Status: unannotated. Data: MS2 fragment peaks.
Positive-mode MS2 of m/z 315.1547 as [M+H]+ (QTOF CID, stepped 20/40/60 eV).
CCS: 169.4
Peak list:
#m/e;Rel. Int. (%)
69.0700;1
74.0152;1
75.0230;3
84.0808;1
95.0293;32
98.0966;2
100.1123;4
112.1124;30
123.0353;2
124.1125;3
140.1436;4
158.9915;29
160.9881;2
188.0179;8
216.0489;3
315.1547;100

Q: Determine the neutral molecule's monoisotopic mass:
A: 314.1464
Q: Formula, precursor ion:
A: C15H24FN2O2S+
Q: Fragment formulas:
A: 188.0179 C7H7FNO2S+; 158.9915 C6H4FO2S+; 140.1436 C9H18N+; 112.1124 C7H14N+; 100.1123 C6H14N+; 95.0293 C6H4F+
Q: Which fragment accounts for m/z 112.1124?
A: C7H14N+
Q: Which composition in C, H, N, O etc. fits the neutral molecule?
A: C15H23FN2O2S
Q: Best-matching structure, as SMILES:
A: CC1CCCN(CCCNS(=O)(=O)c2ccc(F)cc2)C1
Q: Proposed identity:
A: 4-fluoro-N-[3-(3-methylpiperidin-1-yl)propyl]benzene-1-sulfonamide
